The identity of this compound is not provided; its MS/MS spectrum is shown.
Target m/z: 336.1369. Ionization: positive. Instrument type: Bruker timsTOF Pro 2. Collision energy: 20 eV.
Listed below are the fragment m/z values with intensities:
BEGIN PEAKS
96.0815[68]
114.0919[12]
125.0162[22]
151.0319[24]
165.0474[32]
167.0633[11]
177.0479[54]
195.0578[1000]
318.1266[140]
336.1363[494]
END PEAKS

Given [M+H]+, one obtains M = 336.1369 - 1.0073 = 335.1296 Da.
58 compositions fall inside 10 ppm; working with C18H22ClNO3 (+2.4 ppm; RDBE 8).
Fragment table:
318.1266 C18H21ClNO2+, loss of water (H2O)
195.0578 C11H12ClO+, loss of C7H11NO2
177.0479 C11H10Cl+, loss of C7H13NO3
165.0474 C10H10Cl+, loss of C8H13NO3
96.0815 C6H10N+, loss of C12H13ClO3
Note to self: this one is O=C(N1CC(O)C2(CC2)C1)C1(c2cccc(Cl)c2)CCOCC1, C18H22ClNO3.
